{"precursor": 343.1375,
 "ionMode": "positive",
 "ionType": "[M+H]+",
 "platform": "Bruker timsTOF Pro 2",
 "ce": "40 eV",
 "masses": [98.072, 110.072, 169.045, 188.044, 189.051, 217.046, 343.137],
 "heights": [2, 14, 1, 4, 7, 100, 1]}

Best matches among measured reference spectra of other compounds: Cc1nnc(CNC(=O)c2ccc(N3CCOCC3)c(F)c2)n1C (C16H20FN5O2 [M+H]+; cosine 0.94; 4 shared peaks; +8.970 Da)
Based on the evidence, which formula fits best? C18H16F2N4O
Q: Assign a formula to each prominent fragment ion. 217.046 C13H7F2O+, 189.051 C12H7F2+, 110.072 C5H8N3+
Molecular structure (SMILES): Cc1nnc(CNC(=O)c2ccc(-c3ccc(F)cc3)cc2F)n1C
